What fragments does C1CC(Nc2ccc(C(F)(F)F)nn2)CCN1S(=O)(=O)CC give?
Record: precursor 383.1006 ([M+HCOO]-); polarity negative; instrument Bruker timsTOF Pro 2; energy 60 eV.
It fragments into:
strong (>30%): 162.028 [C5H3F3N3-] 245.102 [C10H12F3N4-]
medium (5-30%): 94.010 113.008 161.032 188.045 [C7H5F3N3-] 197.090 [C10H11F2N2-]
weak (<5%): 68.996 [CF3-] 77.014 [C4HN2-] 131.049 157.076 177.085
CCS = 180.9
